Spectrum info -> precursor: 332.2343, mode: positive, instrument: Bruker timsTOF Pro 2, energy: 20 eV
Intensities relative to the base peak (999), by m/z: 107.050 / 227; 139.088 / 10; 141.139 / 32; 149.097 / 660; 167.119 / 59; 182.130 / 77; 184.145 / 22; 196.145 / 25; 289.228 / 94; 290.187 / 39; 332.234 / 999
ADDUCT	[M+H]+
PRECURSOR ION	C19H30N3O2+
FORMULA	C19H29N3O2
SMILES	CC(C)Oc1ccccc1CNC(=O)N1CCC(N2CCCC2)C1
